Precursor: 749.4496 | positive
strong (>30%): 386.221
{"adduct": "[2M+Na]+", "formula": "C23H29N3O", "fragments": "386.221 C23H29N3NaO+", "instrument": "Bruker timsTOF Pro 2", "collision_energy": "stepped 20/40/60 eV", "ccs": "250.7"}
